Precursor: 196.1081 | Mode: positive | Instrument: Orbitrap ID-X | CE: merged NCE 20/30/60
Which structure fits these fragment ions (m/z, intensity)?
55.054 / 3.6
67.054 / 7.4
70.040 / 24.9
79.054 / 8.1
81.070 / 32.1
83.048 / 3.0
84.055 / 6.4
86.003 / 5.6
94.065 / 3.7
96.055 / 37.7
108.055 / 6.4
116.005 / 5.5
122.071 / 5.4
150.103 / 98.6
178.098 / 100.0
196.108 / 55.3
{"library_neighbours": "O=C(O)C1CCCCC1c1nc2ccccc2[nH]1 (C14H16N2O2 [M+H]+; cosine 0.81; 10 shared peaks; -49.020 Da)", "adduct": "[M+H]+", "neutral_mass": "195.1008", "formula": "C9H13N3O2", "neutral_losses": "H2O (water) to 178.098; CH2O2 (formic acid (or H2O + CO)) to 150.103", "smiles": "O=C(O)C1CCC(c2ncn[nH]2)CC1"}
